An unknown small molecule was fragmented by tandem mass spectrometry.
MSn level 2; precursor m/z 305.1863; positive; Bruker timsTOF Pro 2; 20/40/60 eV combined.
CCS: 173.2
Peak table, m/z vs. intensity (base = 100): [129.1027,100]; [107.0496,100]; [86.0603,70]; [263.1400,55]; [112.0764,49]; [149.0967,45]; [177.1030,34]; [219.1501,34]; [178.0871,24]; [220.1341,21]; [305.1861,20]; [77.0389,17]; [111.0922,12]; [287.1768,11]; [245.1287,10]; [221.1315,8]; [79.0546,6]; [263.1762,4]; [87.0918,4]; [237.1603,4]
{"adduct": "[M+H]+", "formula": "C17H24N2O3", "groups": "amide, lactam, benzene ring", "smiles": "CC(C)Oc1cccc(CC(=O)N2CCNC(=O)CC2C)c1"}
